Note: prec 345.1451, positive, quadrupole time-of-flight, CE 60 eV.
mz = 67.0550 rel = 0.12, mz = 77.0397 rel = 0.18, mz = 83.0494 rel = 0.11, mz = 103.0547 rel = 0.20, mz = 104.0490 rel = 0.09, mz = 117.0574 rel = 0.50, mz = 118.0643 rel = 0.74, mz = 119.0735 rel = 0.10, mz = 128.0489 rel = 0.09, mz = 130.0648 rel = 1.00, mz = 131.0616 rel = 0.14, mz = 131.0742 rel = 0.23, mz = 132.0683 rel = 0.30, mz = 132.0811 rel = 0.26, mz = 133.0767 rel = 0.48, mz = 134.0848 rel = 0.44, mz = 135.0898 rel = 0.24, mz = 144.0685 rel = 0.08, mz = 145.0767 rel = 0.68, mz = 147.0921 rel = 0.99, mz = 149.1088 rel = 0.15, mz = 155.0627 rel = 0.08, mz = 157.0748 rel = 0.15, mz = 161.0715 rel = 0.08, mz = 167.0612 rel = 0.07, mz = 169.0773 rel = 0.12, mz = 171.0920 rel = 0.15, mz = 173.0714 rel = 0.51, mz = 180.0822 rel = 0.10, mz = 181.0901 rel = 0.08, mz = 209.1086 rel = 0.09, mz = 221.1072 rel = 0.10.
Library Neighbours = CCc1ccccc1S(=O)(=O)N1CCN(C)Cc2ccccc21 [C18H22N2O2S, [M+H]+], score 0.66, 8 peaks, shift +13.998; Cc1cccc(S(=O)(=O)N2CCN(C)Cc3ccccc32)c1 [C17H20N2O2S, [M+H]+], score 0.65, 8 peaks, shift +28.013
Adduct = [M+H]+
Neutral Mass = 344.1372
Candidate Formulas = C18H20N2O5 (+1.7 ppm), C11H23ClF2N6S (+4.9 ppm), C13H29ClN2O2S2 (+5.6 ppm), C15H30ClFOS2 (-9.4 ppm), C15H21F5O3 (-9.5 ppm); 70 CHNOPSFCl formulas within 10 ppm
Formula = C18H20N2O5
Fragments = 173.0714 C10H9N2O+, 147.0921 C9H11N2+, 145.0767 C9H9N2+, 130.0648 C9H8N+, 118.0643 C8H8N+
Name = 1-{[1-(2-methoxyacetyl)-2,3-dihydro-1H-indol-4-yl]carbamoyl}cyclopent-3-ene-1-carboxylic acid
Smiles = COCC(=O)N1CCc2c(NC(=O)C3(C(=O)O)CC=CC3)cccc21
